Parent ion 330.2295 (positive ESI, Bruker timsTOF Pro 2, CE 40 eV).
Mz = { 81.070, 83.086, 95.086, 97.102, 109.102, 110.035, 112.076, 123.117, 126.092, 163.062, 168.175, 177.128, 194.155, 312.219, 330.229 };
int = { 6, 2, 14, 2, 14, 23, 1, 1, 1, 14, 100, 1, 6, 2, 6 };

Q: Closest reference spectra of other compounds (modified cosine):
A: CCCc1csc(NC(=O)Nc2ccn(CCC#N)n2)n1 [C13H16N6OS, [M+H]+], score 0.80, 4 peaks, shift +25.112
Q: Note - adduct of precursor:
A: [M+H]+
Q: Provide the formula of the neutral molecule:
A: C18H27N5O
Q: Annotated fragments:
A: 194.155 C12H20NO+; 168.175 C11H22N+; 163.062 C7H7N4O+; 110.035 C4H4N3O+; 109.102 C8H13+; 95.086 C7H11+; 81.070 C6H9+
Q: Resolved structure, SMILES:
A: C(C#N)Cn1ccc(NC(=O)N2CCCC3(CCCCC3)CC2)n1
Q: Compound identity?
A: N-[1-(2-cyanoethyl)-1H-pyrazol-3-yl]-9-azaspiro[5.6]dodecane-9-carboxamide
